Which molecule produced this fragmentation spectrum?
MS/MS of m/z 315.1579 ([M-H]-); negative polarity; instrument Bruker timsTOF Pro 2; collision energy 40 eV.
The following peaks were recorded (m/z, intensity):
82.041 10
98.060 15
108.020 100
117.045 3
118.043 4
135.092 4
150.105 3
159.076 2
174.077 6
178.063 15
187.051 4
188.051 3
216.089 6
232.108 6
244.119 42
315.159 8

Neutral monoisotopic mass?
316.1648
Annotated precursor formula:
C15H19N6O2-
Fragment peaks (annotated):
244.119 C12H14N5O-, 108.020 C4H2N3O-, 98.060 C5H8NO-
Which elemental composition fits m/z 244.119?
C12H14N5O-
Product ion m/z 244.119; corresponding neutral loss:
C3H5NO
Composition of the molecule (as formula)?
C15H20N6O2
Count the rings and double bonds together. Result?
9
Substructures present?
amide; lactam; imidazole; pyrazole
Canonical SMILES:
CCN1C(=O)CCC(C(=O)Nc2cn[nH]c2)C1c1nccn1C
